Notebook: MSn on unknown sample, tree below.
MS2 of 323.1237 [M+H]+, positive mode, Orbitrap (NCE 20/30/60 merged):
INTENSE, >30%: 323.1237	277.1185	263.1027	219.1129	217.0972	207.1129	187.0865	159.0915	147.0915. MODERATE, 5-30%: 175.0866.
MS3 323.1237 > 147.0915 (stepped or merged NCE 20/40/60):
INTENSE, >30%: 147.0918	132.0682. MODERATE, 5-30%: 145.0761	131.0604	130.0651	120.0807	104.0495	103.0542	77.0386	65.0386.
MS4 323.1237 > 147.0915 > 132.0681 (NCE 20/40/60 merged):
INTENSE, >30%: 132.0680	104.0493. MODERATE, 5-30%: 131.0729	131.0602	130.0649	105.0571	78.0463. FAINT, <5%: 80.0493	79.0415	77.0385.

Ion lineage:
C15H19N2O6+ -(C6H8O6)-> C9H11N2+ -(CH3)-> C8H8N2+
1. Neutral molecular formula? C15H18N2O6
2. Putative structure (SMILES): COC(=O)N1CCCc2cc(NC(=O)COCC(=O)O)ccc21
